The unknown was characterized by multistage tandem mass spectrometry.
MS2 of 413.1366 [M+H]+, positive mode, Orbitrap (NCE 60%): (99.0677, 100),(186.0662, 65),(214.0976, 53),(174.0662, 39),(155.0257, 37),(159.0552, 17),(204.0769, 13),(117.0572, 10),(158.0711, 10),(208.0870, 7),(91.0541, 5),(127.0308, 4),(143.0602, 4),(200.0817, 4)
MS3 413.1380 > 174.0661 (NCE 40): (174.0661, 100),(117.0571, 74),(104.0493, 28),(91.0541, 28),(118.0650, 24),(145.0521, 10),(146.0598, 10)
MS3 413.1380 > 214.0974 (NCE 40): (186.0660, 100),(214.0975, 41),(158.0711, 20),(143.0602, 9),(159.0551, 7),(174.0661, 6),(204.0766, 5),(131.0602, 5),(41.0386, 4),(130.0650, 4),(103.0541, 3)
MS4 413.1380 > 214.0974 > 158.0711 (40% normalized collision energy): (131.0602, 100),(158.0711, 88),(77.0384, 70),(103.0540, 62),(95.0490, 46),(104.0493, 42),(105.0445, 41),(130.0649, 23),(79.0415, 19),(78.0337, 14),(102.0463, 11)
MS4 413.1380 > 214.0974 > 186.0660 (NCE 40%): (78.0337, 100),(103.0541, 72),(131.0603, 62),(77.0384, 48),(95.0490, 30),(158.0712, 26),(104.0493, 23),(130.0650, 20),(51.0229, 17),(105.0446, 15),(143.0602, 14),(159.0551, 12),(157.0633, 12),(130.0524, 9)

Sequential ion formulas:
C21H22ClN4O3+ -(C12H14ClNO2)-> C9H8N3O+
C21H22ClN4O3+ -(C9H10ClNO2)-> C12H12N3O+ -(C3H4O)-> C9H8N3+
C21H22ClN4O3+ -(C9H10ClNO2)-> C12H12N3O+ -(C2H4)-> C10H8N3O+
Formula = C21H21ClN4O3
Smiles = Cc1cc(OCC(=O)NCCCn2nc(-c3ccncc3)ccc2=O)ccc1Cl
